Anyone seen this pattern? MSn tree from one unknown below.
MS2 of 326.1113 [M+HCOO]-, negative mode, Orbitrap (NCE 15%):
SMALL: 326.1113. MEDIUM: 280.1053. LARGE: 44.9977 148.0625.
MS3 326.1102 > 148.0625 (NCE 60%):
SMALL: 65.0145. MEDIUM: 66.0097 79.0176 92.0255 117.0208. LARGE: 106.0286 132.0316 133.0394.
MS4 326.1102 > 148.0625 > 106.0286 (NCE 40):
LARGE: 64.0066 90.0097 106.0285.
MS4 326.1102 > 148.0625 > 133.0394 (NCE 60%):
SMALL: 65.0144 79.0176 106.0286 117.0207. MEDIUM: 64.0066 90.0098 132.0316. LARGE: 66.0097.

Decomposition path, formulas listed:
C12H16N5O6- -(C6H10O6)-> C6H6N5- -(C2H4N)-> C4H2N4-
C12H16N5O6- -(C6H10O6)-> C6H6N5- -(CH3)-> C5H3N5-
Which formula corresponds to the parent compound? C11H15N5O4
Based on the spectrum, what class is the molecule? Nucleosides, nucleotides, and analogues > Purine nucleosides
Structure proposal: CNc1ncnc2c1ncn2C1OC(CO)C(O)C1O
Assigned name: N6-Methyladenosine
